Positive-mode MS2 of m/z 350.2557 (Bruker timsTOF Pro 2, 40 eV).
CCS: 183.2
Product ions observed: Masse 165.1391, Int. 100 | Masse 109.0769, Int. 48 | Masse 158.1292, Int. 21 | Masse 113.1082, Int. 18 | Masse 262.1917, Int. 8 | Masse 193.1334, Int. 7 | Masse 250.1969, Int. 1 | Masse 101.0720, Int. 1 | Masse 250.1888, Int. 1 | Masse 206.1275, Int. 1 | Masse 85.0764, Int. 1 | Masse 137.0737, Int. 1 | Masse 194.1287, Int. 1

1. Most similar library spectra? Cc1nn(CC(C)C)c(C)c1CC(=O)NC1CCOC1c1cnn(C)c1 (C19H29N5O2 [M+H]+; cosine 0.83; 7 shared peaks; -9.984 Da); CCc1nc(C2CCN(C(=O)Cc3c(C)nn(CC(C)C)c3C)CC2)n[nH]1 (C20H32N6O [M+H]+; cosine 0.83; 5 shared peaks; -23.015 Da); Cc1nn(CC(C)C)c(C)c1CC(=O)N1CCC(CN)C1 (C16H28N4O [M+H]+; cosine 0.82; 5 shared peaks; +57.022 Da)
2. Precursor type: [M+H]+
3. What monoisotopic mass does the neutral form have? 349.2478
4. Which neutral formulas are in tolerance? C18H31N5O2 (+1.9 ppm), C18H39NOS2 (+3.2 ppm), C13H29F2N9 (-8.5 ppm); 12 CHNOPSFCl formulas within 10 ppm
5. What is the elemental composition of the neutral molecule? C18H31N5O2
6. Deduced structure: Cc1nn(CC(C)C)c(C)c1CC(=O)N1CCCN(CC(N)=O)CC1
7. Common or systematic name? 2-(4-{2-[3,5-dimethyl-1-(2-methylpropyl)-1H-pyrazol-4-yl]acetyl}-1,4-diazepan-1-yl)acetamide
